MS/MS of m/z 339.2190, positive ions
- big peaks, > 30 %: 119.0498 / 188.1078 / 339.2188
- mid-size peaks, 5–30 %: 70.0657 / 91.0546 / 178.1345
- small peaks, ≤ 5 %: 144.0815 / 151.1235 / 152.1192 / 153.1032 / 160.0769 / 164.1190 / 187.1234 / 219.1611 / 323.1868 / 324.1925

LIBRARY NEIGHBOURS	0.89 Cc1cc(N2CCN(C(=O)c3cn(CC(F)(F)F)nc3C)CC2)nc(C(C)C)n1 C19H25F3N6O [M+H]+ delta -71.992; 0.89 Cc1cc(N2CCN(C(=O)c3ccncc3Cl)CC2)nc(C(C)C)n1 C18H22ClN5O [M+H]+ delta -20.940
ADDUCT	[M+H]+
NEUTRAL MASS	338.2107
FORMULA	C20H26N4O
SMILES	Cc1cccc(C(=O)N2CCN(c3cc(C)nc(C(C)C)n3)CC2)c1
INSTRUMENT	Bruker timsTOF Pro 2
COLLISION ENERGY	40 eV
CCS	191.4
